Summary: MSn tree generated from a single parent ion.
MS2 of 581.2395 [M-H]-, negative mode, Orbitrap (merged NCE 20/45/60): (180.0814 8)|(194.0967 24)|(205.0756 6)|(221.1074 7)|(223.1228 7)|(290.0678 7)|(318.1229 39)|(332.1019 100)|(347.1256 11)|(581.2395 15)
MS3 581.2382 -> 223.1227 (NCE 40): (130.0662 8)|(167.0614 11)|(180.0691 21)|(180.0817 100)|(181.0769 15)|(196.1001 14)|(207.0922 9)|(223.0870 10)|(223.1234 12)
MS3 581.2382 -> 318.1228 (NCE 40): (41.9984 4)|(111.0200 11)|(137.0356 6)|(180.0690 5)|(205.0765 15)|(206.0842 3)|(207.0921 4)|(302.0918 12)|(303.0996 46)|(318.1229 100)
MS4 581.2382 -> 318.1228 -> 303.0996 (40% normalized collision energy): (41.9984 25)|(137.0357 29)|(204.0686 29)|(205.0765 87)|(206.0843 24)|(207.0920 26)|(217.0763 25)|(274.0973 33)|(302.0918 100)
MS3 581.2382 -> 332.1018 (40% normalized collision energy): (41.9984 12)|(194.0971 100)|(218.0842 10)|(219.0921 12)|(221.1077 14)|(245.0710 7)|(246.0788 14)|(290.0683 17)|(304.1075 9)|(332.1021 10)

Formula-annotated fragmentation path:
C33H33N4O6- -(C18H18N2O6)-> C15H15N2-
C33H33N4O6- -(C14H17NO4)-> C19H16N3O2- -(CH3)-> C18H13N3O2-
C33H33N4O6- -(C17H17N2)-> C16H16N2O6-
{"formula": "C33H34N4O6", "name": "Okaramine D", "smiles": "COC1C2(O)C(=O)N3C=CC(C)(C)c4[nH]c5ccccc5c4C=C3C(=O)N2C23C(CO)C(C)(C)N2c2ccccc2C13O", "reported_from": "Penicillium simplicissimum"}
